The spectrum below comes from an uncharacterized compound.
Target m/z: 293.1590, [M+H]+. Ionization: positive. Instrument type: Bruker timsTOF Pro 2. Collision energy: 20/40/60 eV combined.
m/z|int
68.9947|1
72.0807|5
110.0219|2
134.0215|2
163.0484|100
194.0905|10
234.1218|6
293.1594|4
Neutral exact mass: 292.1511
Q: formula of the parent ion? C12H20F3N4O+
MS2 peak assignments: 234.1218 C10H15F3N3+; 194.0905 C7H11F3N3+; 163.0484 C6H6F3N2+
m/z 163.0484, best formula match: C6H6F3N2+
Fragment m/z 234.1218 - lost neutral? C2H5NO
Which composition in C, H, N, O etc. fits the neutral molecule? C12H19F3N4O
rdbe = 4
What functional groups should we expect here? amide, primary amine, pyrazole, trifluoromethyl
Structural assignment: CN(Cc1cn(C)nc1C(F)(F)F)C(=O)C(N)CCC
